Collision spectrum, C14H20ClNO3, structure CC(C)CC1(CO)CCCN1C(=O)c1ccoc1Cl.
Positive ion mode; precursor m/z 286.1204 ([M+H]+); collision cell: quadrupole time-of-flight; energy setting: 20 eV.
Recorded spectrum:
[81.070:86 "C6H9+";95.086:22 "C7H11+";123.117:833 "C9H15+";128.974:999 "C5H2ClO2+";140.144:211 "C9H18N+";141.128:44 "C9H17O+";146.001:271 "C5H5ClNO2+";158.001:447 "C6H5ClNO2+";184.017:24 "C8H7ClNO2+";212.048:199 "C10H11ClNO2+";268.111:662 "C14H19ClNO2+";286.122:663 "C14H21ClNO3+"]
